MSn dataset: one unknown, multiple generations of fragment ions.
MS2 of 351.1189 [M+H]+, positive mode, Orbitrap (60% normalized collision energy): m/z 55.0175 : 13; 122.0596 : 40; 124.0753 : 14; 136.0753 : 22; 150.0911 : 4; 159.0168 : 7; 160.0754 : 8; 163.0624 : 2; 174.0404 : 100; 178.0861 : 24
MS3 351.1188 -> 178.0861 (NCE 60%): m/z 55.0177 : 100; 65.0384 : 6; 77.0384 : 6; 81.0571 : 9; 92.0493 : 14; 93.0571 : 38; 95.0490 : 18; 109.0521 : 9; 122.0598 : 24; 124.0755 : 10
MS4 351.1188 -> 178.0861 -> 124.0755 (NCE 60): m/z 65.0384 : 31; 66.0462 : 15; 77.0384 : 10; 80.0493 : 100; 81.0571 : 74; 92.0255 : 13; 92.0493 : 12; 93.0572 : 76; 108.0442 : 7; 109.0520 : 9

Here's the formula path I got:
C17H23N2O2S2+ -(C7H11NS2)-> C10H12NO2+ -(C3H2O)-> C7H10NO+
Based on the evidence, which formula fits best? C17H22N2O2S2
Best-matching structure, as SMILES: COc1ccc(NC(=O)CCSc2nc(C(C)(C)C)cs2)cc1
